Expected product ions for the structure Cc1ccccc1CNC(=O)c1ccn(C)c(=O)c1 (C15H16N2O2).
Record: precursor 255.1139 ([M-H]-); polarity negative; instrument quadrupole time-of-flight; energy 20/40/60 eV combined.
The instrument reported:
78.036 (9, C5H4N-), 80.051 (82, C5H6N-), 108.045 (100, C6H6NO-), 151.051 (31, C7H7N2O2-), 255.114 (80, C15H15N2O2-)
CCS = 166.5
